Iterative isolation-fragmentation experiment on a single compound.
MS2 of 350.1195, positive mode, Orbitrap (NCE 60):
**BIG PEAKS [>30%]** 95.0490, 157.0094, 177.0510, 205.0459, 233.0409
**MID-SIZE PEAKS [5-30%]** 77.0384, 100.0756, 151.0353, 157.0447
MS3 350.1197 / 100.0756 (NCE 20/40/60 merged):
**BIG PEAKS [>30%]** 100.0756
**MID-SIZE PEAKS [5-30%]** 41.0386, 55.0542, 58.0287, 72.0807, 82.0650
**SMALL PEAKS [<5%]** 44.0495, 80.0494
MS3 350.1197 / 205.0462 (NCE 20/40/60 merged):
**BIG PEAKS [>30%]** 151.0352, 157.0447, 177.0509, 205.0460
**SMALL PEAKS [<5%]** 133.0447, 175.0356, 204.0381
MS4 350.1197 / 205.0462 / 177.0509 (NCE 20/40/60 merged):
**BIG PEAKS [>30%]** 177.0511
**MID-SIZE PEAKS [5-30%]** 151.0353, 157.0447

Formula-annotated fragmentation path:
C18H18F2NO4+, minus C13H8F2O3 gives C5H10NO+
C18H18F2NO4+, minus C6H11NO3 gives C12H7F2O+, minus CO gives C11H7F2+
1. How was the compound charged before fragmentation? [M+H]+
2. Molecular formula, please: C18H17F2NO4
3. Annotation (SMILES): O=C(c1cc(F)c(Oc2ccccc2)c(F)c1)N1CC(O)CC1CO
